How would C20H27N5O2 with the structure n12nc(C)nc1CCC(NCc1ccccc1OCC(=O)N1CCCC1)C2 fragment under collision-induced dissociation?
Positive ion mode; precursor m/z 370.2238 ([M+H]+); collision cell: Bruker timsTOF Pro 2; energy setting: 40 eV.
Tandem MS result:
(70.067, 4)
(82.067, 3)
(84.082, 26)
(91.055, 24)
(93.071, 8)
(112.077, 32)
(121.066, 100)
(190.124, 54)
(218.119, 20)
Ion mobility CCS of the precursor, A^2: 184.8
